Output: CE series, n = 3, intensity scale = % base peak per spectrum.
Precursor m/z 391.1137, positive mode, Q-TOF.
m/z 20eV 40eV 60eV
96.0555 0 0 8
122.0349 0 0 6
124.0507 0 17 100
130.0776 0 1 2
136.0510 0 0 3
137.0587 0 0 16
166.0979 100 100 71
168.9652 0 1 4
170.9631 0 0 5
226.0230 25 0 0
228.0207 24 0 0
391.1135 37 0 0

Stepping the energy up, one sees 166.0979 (C8H12N3O+) lose its lead to 124.0507 (C5H6N3O+).
Adduct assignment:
[M+H]+
Chemical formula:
C18H23BrN4O
Candidate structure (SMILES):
CCCc1cc(NC(=O)N2CC(Cc3ccccc3Br)C2)n(C)n1
